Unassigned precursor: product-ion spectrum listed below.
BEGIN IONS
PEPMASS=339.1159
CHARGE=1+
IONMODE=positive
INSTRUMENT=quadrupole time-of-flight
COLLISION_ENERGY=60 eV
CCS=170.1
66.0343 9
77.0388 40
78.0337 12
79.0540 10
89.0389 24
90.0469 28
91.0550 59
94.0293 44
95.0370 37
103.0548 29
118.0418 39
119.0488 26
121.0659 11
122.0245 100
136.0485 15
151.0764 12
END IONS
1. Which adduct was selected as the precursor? [M+H]+
2. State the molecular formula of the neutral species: C16H16F2N2O4
3. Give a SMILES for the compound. COc1cc(CCNC(=O)c2ccc(=O)[nH]c2)ccc1OC(F)F
